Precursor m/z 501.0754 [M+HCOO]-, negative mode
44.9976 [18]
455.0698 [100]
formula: C19H20BrF3N4O
neutral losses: CH2O2 (formic acid from the adduct) to 455.0698
name: 5-(4-bromophenyl)-2-(1-piperidinylcarbonyl)-7-(trifluoromethyl)-4,5,6,7-tetrahydropyrazolo[1,5-a]pyrimidine
smiles: O=C(c1cc2n(n1)C(C(F)(F)F)CC(c1ccc(Br)cc1)N2)N1CCCCC1
instrument: Orbitrap ID-X
collision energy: 15% (normalized)
